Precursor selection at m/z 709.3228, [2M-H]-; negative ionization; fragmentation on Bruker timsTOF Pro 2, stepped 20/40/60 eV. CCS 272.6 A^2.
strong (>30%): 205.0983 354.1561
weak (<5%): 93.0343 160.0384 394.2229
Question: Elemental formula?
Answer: C18H21N5O3
Question: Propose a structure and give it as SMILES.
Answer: CCc1ncc(NC(=O)N2CCN(C(=O)c3cccc(O)c3)CC2)cn1
